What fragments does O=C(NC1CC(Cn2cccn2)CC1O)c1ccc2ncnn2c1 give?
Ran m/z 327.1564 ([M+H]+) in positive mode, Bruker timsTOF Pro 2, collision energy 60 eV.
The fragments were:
mz,intensity,formula
69.045,14,C3H5N2+
77.038,27,C6H5+
79.054,23,C6H7+
90.034,5,C6H4N+
91.029,48,C5H3N2+
118.040,35,C6H4N3+
120.056,6,C6H6N3+
146.035,100,C7H4N3O+
